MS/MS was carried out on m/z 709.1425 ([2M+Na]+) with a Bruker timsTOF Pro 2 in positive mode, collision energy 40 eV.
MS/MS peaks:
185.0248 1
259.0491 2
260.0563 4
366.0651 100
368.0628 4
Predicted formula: C14H18ClN3O3S.
